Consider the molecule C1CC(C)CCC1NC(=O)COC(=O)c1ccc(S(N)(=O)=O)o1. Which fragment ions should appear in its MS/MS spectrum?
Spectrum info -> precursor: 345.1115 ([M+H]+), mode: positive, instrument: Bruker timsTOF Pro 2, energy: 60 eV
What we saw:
strong (>30%): 111.0081 [C5H3O3+] 173.9862 [C5H4NO4S+]
medium (5-30%): 97.1008 [C7H13+] 110.0239 [C5H4NO2+]
weak (<5%): 77.0382 [C6H5+] 93.0705 [C7H9+] 98.0246 [C4H4NO2+]
CCS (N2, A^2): 193.8
